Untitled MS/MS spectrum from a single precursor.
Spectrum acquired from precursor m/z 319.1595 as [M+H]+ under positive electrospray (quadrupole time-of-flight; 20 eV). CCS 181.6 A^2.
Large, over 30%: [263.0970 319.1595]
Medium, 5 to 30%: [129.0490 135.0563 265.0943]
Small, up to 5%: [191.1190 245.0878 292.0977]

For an [M+H]+ ion, the uncharged species has mass 319.1595 - 1.0073 = 318.1522 Da.
Of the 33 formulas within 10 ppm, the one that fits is C16H22N4OS (+2.5 ppm, RDBE 8).
Product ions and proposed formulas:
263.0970 C12H15N4OS+, loss of butene (C4H8)
135.0563 C7H7N2O+, loss of C9H16N2S
129.0490 C5H9N2S+, loss of C11H14N2O
Fragment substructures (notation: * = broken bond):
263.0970 *n1nc(C(=O)Nc2nc(C)c(C)s2)cc1C1CC1
135.0563 *C(=O)c1cc(C2CC2)n(*)n1
129.0490 *Nc1nc(C)c(C)s1
The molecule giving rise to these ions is C(=O)(Nc1nc(C)c(C)s1)c1cc(C2CC2)n(C(C)(C)C)n1 (C16H22N4OS).
Other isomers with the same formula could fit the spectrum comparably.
